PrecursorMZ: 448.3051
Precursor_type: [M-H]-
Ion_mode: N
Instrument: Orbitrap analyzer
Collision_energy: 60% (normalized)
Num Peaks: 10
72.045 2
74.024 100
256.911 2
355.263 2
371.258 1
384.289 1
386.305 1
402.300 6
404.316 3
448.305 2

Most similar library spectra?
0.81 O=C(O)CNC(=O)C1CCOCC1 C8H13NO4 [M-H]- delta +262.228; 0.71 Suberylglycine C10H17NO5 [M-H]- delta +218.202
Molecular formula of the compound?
C26H43NO5
Can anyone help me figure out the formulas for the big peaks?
402.300 C25H40NO3-, 74.024 C2H4NO2-
List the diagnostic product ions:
74.024 = glycinate
Can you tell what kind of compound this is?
Steroids and steroid derivatives / Bile acids, alcohols and derivatives
What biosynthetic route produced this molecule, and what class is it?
Terpenoids > Steroids
Putative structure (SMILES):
C12CCC(C(C)CCC(=O)NCC(=O)O)C1(C)C(O)CC1C2CCC2CC(O)CCC21C
Compound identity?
Glycodeoxycholic acid
Organisms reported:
Streptomyces nigra, Caenorhabditis elegans
